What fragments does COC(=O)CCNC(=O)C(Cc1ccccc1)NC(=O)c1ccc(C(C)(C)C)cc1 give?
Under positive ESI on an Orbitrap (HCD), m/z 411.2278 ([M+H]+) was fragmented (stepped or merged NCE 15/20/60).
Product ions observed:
m/z | I
104.0702 | 12
146.0726 | 4
161.0961 | 100
280.1694 | 33
308.1642 | 49
